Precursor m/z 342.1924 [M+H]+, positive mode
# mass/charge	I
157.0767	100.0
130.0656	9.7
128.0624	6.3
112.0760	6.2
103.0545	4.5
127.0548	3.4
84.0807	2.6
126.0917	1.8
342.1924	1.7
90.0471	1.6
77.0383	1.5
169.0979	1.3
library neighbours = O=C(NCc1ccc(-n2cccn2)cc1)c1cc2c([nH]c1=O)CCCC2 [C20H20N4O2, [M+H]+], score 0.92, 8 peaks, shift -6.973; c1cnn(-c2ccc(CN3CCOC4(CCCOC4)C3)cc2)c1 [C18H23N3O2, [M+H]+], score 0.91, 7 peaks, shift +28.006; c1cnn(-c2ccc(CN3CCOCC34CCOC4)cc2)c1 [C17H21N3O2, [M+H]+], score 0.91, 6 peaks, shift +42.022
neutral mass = 341.1852
candidate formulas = C18H23N5O2 (-0.2 ppm), C13H24ClN9 (+2.4 ppm), C13H26F3N5S (-2.9 ppm), C12H25F2N5O4 (-6.9 ppm); 28 CHNOPSFCl formulas within 10 ppm
formula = C18H23N5O2
fragments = 157.0767 C10H9N2+, 112.0760 C6H10NO+
groups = amide; urea; benzene ring; piperidine; pyrazole
name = N4-methyl-N1-{[4-(1H-pyrazol-1-yl)phenyl]methyl}piperidine-1,4-dicarboxamide
smiles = CNC(=O)C1CCN(C(=O)NCc2ccc(-n3cccn3)cc2)CC1
instrument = Bruker timsTOF Pro 2
collision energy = stepped 20/40/60 eV
ccs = 174.2
